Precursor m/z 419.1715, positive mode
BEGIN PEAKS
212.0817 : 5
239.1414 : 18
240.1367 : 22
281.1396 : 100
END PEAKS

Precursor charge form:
[M+H]+
Mass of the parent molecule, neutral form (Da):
418.1641
Formula:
C23H22N4O4
What's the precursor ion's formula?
C23H23N4O4+
Major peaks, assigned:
281.1396 C16H17N4O+; 212.0817 C12H10N3O+
Which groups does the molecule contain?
amide; benzene ring; pyrrolidine
Candidate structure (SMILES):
O=C(COc1ccc2c(c1)OCO2)Nc1ccc(-c2ccc(N3CCCC3)nn2)cc1
Instrument:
Orbitrap ID-X
Which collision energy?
NCE 60%
